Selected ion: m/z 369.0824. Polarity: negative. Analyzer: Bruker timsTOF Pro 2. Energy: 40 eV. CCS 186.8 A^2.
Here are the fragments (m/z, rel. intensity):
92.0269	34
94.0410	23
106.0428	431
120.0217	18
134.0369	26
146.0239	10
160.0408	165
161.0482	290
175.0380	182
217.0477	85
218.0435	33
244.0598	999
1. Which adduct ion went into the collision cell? [M-H]-
2. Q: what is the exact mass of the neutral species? 370.0889
3. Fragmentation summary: 244.0598 C11H9F3NO2-, 218.0435 C9H7F3NO2-, 217.0477 C10H8F3O2-, 175.0380 C8H6F3O-, 160.0408 C9H6NO2-
4. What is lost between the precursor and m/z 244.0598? C4H3N3O2
5. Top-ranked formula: C15H13F3N4O4
6. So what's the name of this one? 7-[4-(2,2,2-trifluoroethoxy)benzoyl]-5H,6H,7H,8H-[1,2,4]triazolo[4,3-a]pyrazine-6-carboxylic acid
7. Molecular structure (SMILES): O=C(O)C1Cn2cnnc2CN1C(=O)c1ccc(OCC(F)(F)F)cc1
